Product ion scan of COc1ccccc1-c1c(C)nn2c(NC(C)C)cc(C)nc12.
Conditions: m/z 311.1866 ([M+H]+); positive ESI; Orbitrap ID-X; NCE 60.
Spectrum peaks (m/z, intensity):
ProductMz	intensity	ion
109.0633	35
146.0597	30
172.0627	34
184.0868	129	C11H10N3+
185.0945	307	C11H11N3+
197.0944	120
209.0944	33	C13H11N3+
211.0976	50
212.0819	69
213.0895	281
214.0972	50
225.1132	57	C13H13N4+
226.1210	61
228.1131	94
237.1134	115	C14H13N4+
238.1214	64
239.0926	230
253.1081	211	C14H13N4O+
254.1158	999	C14H14N4O+
269.1394	174	C15H17N4O+
